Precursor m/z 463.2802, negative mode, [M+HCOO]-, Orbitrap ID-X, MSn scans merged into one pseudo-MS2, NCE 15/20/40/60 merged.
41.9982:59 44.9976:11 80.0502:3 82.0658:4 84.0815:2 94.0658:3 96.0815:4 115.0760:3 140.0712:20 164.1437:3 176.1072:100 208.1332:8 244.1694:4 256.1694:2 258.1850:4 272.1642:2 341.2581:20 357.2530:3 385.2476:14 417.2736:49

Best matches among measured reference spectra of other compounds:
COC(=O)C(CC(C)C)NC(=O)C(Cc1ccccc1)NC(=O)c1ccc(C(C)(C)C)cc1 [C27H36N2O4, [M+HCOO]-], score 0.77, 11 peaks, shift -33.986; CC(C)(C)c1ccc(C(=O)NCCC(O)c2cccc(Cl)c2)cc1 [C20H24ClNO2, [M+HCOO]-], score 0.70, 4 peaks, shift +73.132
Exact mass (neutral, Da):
418.2832
Formula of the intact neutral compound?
C24H38N2O4
Structure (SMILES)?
c1(C(=O)NC(CC(C)C)C(=O)NC(CC(C)C)C(=O)OC)ccc(C(C)(C)C)cc1
Identified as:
methyl N-((4-tert-butylphenyl)carbonyl)leucylleucinate
